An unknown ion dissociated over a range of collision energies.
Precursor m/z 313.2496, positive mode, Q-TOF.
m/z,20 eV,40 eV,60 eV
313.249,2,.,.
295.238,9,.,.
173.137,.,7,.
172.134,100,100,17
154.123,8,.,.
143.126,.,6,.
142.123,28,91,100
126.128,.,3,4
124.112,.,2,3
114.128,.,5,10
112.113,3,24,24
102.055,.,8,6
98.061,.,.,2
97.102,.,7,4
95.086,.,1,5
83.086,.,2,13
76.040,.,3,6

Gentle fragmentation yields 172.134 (C9H18NO2+) as the main ion, while stronger fragmentation makes 142.123 (C8H16NO+) the main ion.
Q: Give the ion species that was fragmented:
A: [M+H]+
Q: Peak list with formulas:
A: 172.134 C9H18NO2+; 142.123 C8H16NO+; 112.113 C7H14N+; 83.086 C6H11+
Q: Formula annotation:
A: C17H32N2O3
Q: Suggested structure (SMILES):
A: CC(C)CC(CN)CC(=O)OCC(=O)N1C(C)CCCC1C
